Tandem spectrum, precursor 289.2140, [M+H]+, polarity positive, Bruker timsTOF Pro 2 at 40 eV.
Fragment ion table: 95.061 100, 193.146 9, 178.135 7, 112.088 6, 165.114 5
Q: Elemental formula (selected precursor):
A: C15H25N6+
Q: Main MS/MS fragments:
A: 193.146 C10H17N4+; 178.135 C10H16N3+; 165.114 C8H13N4+; 112.088 C5H10N3+; 95.061 C5H7N2+
Q: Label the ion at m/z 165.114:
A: C8H13N4+
Q: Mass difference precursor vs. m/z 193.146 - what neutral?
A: C5H8N2
Q: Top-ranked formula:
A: C15H24N6
Q: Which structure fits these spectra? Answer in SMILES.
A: CC(C)c1nc(C2CCCCN2Cc2ccnn2C)n[nH]1
Q: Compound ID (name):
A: 1-[(1-methyl-1H-pyrazol-5-yl)methyl]-2-[5-(propan-2-yl)-1H-1,2,4-triazol-3-yl]piperidine
